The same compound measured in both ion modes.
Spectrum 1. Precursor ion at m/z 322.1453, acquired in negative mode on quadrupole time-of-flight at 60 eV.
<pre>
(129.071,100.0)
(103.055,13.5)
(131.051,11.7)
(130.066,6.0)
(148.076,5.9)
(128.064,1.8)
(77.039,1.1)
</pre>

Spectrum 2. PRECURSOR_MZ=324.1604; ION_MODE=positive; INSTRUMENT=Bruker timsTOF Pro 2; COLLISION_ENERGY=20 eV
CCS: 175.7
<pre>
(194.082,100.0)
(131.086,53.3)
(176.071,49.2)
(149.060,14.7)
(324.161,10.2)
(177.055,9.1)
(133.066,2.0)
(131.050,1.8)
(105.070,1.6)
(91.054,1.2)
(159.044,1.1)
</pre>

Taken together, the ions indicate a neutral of 323.1526 from 322.1453 as [M-H]-; 323.1531 from 324.1604 as [M+H]+.
- Anyone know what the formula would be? C20H21NO3
- Main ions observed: from the [M-H]- precursor, 148.076 C9H10NO-; 131.051 C9H7O-; 130.066 C9H8N-; 129.071 C10H9-; 103.055 C8H7-
- Molecular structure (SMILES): CC1(NC(=O)CCc2ccc(C(=O)O)cc2)Cc2ccccc2C1
